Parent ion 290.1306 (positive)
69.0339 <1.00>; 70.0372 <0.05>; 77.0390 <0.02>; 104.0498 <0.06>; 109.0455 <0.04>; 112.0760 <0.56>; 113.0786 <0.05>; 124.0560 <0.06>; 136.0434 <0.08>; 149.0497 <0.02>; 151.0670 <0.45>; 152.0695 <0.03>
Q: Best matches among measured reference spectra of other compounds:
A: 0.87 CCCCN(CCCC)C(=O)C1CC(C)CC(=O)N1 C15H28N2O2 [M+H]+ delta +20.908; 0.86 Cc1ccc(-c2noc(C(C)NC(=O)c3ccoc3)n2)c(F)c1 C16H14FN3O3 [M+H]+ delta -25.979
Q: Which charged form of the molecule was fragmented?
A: [M+H]+
Q: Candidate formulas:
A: C8H16FN9S (-0.1 ppm), C7H18ClF2N7O (+1.3 ppm), C15H16FN3O2 (+2.3 ppm), C12H20ClF4N (+4.4 ppm), C9H18F3N3O4 (-5.6 ppm); 25 CHNOPSFCl formulas within 10 ppm
Q: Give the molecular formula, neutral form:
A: C15H16FN3O2
Q: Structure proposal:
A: O=C1CC(C)CC(c2nc(-c3ccc(C)cc3F)no2)N1
Q: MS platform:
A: Bruker timsTOF Pro 2
Q: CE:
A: 40 eV
Q: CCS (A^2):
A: 172.4
